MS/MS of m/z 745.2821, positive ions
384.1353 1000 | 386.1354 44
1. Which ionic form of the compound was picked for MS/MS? [2M+Na]+
2. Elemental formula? C18H23N3O3S
3. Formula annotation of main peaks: 384.1353 C18H23N3NaO3S+
4. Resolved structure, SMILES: Cc1cc(C)c(C(=O)NC(C)c2ccc(N3CCCS3(=O)=O)cc2)[nH]1
5. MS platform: Bruker timsTOF Pro 2
6. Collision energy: 40 eV
7. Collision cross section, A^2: 255.5
